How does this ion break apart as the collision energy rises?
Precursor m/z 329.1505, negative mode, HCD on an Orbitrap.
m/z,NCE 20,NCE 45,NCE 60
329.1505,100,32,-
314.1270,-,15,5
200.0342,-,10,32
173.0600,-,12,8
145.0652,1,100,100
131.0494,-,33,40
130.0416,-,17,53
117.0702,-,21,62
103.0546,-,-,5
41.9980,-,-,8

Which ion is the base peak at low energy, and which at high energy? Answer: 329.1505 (C18H21N2O4-) and 145.0652 (C10H9O-), respectively.
adduct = [M-H]-
fragments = 314.1270 C17H18N2O4-; 200.0342 C11H6NO3-; 173.0600 C11H9O2-; 145.0652 C10H9O-; 131.0494 C9H7O-; 130.0416 C9H6O-; 117.0702 C9H9-
formula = C18H22N2O4
smiles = C1COCCN1CCN1C(=O)C(O)=C(C(C)=O)C1c1ccccc1
name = 4-Acetyl-3-hydroxy-1-(2-morpholin-4-yl-ethyl)-5-phenyl-1,5-dihydro-pyrrol-2-one
